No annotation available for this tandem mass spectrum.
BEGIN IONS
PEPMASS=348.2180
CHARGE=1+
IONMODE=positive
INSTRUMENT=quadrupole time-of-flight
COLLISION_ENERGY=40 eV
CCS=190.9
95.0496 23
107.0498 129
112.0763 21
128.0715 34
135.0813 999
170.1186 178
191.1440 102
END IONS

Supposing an [M+H]+ ion, M works out to 348.2180 - 1.0073 = 347.2107 Da.
21 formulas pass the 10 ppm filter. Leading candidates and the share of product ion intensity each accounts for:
C13H29N7O2S +1.1 ppm, 100%
C20H29NO4 +3.1 ppm, 100%
C14H30N5O3P +6.0 ppm, 100%
C15H27F2N5O2 -7.4 ppm, 100%
C13H26FN7O3 +7.5 ppm, 100%
Equal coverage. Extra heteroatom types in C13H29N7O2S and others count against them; C20H29NO4 stands (+3.1 ppm, RDBE 7).
Annotated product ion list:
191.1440 C13H19O+, loss of C7H11NO3
170.1186 C9H16NO2+, loss of C11H14O2
135.0813 C9H11O+, loss of C11H19NO3
128.0715 C6H10NO2+, loss of C14H20O2
107.0498 C7H7O+, loss of C13H23NO3
Q: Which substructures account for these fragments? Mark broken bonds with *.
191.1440 *C(C)(C)c1ccc(OCC(C)C)cc1
128.0715 *N1CCC(C(=O)O)CC1
107.0498 *COc1ccc(*)cc1
Candidate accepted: C(=O)(O)C1CCN(C(=O)C(C)(C)c2ccc(OCC(C)C)cc2)CC1, C20H29NO4.
